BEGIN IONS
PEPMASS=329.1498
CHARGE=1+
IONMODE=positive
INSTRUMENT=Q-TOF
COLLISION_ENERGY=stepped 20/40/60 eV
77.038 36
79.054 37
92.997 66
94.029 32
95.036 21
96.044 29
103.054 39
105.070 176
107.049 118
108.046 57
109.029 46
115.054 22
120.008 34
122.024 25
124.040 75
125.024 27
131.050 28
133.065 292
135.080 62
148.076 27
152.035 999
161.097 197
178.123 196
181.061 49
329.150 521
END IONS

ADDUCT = [M+H]+
CANDIDATE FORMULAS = C18H20N2O4 (+0.7 ppm), C11H26ClN4O3P (-1.8 ppm), C17H23F2O2P (+6.6 ppm), C11H25FN4O2S2 (+6.8 ppm), C13H26F2N2OS2 (-9.0 ppm); 52 CHNOPSFCl formulas within 10 ppm
FORMULA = C18H20N2O4
FRAGMENTS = 178.123 C11H16NO+, 161.097 C11H13O+, 152.035 C7H6NO3+, 133.065 C9H9O+, 105.070 C8H9+
SMILES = CCOc1ccc(C2CC2NC(=O)c2c[nH]c(=O)cc2OC)cc1
